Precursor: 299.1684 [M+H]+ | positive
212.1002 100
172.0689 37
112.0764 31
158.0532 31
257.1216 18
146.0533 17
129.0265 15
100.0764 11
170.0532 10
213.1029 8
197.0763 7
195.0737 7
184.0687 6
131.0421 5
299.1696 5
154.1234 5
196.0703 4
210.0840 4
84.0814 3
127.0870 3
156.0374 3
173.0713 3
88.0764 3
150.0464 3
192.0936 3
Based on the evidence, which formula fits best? C14H20F2N4O. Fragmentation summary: 257.1216 C11H15F2N4O+; 212.1002 C10H12F2N3+; 172.0689 C7H8F2N3+; 158.0532 C6H6F2N3+; 146.0533 C5H6F2N3+; 129.0265 C5H3F2N2+; 112.0764 C6H10NO+; 100.0764 C5H10NO+. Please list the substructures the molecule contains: tertiary amine; morpholine; pyrrolidine; pyrimidine. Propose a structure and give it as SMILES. CC1CN(c2cc(C(F)F)ncn2)CC1N1CCOCC1. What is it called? 4-{1-[6-(difluoromethyl)pyrimidin-4-yl]-4-methylpyrrolidin-3-yl}morpholine. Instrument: Bruker timsTOF Pro 2. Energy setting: 40 eV. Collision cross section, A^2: 172.6.
